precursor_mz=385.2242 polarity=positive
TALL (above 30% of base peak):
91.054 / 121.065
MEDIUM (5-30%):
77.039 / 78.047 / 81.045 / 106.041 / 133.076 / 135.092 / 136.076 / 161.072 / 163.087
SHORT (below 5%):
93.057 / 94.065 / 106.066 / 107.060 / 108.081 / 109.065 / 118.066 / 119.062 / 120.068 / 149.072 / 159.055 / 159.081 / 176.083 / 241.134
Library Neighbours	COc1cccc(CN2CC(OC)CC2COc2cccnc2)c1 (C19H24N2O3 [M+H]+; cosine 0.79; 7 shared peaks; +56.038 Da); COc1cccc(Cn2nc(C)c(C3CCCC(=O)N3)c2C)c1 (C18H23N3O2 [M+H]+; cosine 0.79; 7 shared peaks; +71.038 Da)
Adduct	[M+H]+
Neutral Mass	384.2161
Formula	C21H28N4O3
Precursor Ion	C21H29N4O3+
Fragments	161.072 C9H9N2O+, 135.092 C8H11N2+, 121.065 C8H9O+, 91.054 C7H7+, 77.039 C6H5+
Smiles	COc1cccc(CNCC2CCn3ncc(C(=O)N4CCOCC4)c3C2)c1
Instrument	Bruker timsTOF Pro 2
Collision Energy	60 eV
Ccs	192.8
